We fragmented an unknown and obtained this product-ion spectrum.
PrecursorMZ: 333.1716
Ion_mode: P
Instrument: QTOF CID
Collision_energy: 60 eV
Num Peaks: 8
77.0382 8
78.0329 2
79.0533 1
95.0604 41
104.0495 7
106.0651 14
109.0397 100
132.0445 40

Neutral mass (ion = [M+H]+): 333.1716 - 1.0073 = 332.1643 Da.
Taking C20H20N4O from the 42 candidates at 10 ppm (+1.8 ppm error, RDBE 13).
Breaking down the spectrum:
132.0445 C8H6NO+, loss of C12H15N3
109.0397 C5H5N2O+, loss of C15H16N2
106.0651 C7H8N+, loss of C13H13N3O
104.0495 C7H6N+, loss of C13H15N3O
77.0382 C6H5+, loss of C14H16N4O; phenyl
These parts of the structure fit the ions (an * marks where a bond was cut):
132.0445 *Cc1ccccc1NC(*)=O
109.0397 *C(=O)c1cc(C)n[nH]1
106.0651 *Cc1ccccc1N*
104.0495 *Cc1ccccc1N*
These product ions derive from N(C(=O)c1cc(C)n[nH]1)c1ccccc1CN1CCc2ccccc21, molecular formula C20H20N4O.
